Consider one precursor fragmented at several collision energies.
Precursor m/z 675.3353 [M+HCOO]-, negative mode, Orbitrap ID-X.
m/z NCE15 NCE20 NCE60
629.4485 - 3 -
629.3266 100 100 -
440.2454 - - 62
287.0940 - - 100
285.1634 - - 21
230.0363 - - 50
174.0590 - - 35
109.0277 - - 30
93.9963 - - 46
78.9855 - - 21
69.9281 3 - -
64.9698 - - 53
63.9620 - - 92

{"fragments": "629.3266 C32H46FN6O4S-; 285.1634 C14H25N2O2S-; 174.0590 C7H12NO2S-; 93.9963 CH4NO2S-; 78.9855 CH3O2S-; 64.9698 HO2S-; 63.9620 O2S-", "formula": "C32H47FN6O4S", "smiles": "N(C(=O)c1cc(F)ccc1Oc1cncnc1N1CC2(CCN(CC3CCC(NS(C)(=O)=O)CC3)CC2)C1)(C(C)C)C(C)C"}
